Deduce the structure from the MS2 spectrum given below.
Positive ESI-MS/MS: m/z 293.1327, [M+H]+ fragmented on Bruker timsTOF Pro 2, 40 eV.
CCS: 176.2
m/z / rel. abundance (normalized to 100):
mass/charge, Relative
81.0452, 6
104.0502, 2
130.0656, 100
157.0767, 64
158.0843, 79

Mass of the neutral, [M+H]+ basis: 293.1327 - 1.0073 = 292.1254 Da
29 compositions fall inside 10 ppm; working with C15H20N2O2S (+3.0 ppm; RDBE 7).
Product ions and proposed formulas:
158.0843 C10H10N2+, loss of C5H11O2S
157.0767 C10H9N2+, loss of C5H12O2S
81.0452 C4H5N2+, loss of C11H16O2S
Candidate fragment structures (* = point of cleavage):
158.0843 *Cc1cnn(-c2ccccc2)c1
157.0767 *Cc1cnn(-c2ccccc2)c1
81.0452 *Cc1cnn(*)c1
Answer: C15H20N2O2S, CC(C)CCS(=O)(=O)Cc1cnn(-c2ccccc2)c1
